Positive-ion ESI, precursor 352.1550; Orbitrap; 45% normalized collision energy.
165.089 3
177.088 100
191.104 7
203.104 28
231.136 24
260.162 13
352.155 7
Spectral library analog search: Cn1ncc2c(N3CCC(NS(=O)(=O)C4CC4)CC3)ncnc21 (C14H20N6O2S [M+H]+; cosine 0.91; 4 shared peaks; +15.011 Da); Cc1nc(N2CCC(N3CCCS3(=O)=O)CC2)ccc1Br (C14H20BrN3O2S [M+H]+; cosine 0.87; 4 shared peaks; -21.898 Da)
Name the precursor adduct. [M+H]+
Formulas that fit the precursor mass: C14H21N7O2S (-0.1 ppm), C12H23FN5O4P (+1.6 ppm), C11H19F2N7O4 (+3.0 ppm); 28 CHNOPSFCl formulas within 5 ppm
From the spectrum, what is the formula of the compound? C14H21N7O2S
Which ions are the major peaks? 231.136 C11H15N6+, 203.104 C9H11N6+, 177.088 C7H9N6+
Molecular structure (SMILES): Cn1c(-c2ccn[nH]2)nnc1N1CCC(N2CCCS2(=O)=O)CC1
